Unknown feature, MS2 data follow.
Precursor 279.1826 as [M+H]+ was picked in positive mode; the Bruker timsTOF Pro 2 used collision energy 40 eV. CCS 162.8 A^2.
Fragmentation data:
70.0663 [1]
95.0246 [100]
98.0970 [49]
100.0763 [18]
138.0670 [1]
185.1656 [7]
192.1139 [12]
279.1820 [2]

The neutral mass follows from [M+H]+ as 279.1826 - 1.0073 = 278.1753 Da.
9 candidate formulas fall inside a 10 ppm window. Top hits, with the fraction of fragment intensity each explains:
C11H23FN4O3 -0.3 ppm, 100%
C12H27N2O3P -2.2 ppm, 47%
C14H22N4O2 +3.8 ppm, 100%
C9H23ClN8 +6.8 ppm, 100%
Fragment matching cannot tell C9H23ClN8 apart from C14H22N4O2; the correct formula is C14H22N4O2 (+3.8 ppm, RDBE 6).
Fragment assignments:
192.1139 C10H14N3O+, loss of morpholine (C4H9NO)
185.1656 C10H21N2O+, loss of C4H2N2O
100.0763 C5H10NO+, loss of C9H13N3O; methylene-morpholinium
98.0970 C6H12N+, loss of C8H11N3O2
95.0246 C4H3N2O+, loss of C10H20N2O
Fragmentation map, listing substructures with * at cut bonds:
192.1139 *CC1CCCN(C(=O)c2cn[nH]c2)C1
185.1656 *N1CCCC(CN2CCOCC2)C1
100.0763 *CN1CCOCC1
98.0970 *CC1CCCN(*)C1
Spectrum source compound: O=C(c1cn[nH]c1)N1CCCC(CN2CCOCC2)C1, C14H22N4O2.
